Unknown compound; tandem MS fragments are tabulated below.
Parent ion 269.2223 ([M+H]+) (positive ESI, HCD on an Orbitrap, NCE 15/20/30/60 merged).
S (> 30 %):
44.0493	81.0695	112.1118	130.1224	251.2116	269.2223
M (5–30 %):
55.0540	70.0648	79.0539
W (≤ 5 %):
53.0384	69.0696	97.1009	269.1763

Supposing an [M+H]+ ion, M works out to 269.2223 - 1.0073 = 268.2150 Da.
Formula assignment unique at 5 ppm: C15H28N2O2 (err -0.2 ppm, RDBE 3).
Fragment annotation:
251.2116 C15H27N2O+, loss of water (H2O)
130.1224 C7H16NO+, loss of C8H13NO
112.1118 C7H14N+, loss of C8H15NO2
81.0695 C6H9+, loss of C9H20N2O2
44.0493 C2H6N+, loss of C13H23NO2
Cleaved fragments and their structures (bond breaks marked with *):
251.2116 *C1(CN(C)C(=O)NC2CCCCCC2)CCCC1
130.1224 *N(C)CC1(O)CCCC1
112.1118 *NC1CCCCCC1
81.0695 *CC1(*)CCCC1
What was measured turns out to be CN(CC1(O)CCCC1)C(=O)NC1CCCCCC1, i.e. C15H28N2O2.
